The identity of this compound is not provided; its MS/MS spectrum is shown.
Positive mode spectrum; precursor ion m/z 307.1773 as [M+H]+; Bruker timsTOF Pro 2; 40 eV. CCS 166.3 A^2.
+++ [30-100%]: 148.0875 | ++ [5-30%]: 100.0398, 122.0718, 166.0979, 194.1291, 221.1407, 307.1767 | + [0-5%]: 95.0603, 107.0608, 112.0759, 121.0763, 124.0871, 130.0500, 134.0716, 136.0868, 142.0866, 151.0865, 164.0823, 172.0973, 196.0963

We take [M+H]+, so the intact neutral weighs 307.1773 - 1.0073 = 306.1700 Da.
At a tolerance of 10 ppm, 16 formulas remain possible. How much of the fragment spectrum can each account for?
C13H27N2O4P -2.7 ppm, 94%
C15H22N4O3 +2.7 ppm, 100%
C14H27ClN2O3 -3.3 ppm, 91%
C13H19FN8 -5.4 ppm, 87%
Top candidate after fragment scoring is C15H22N4O3 at +2.7 ppm with RDBE 7.
The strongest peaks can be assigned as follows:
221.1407 C11H17N4O+, loss of C4H6O2
194.1291 C10H16N3O+, loss of C5H7NO2
172.0973 C8H14NO3+, loss of C7H9N3
166.0979 C8H12N3O+, loss of C7H11NO2
148.0875 C8H10N3+, loss of C7H13NO3
130.0500 C5H8NO3+, loss of C10H15N3
122.0718 C6H8N3+, loss of C9H15NO3
107.0608 C6H7N2+, loss of C9H16N2O3
100.0398 C4H6NO2+, loss of C11H17N3O
Parts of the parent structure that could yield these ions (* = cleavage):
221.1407 *C(*)N1CCOC(CN(C)c2cccnn2)C1
194.1291 *CCOC(C*)CN(C)c1cccnn1
172.0973 *CN(CCO*)C1CC(C)OC1=O
148.0875 *CC(*)CN(C)c1cccnn1
Correct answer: CC1CC(N2CCOC(CN(C)c3cccnn3)C2)C(=O)O1 with formula C15H22N4O3
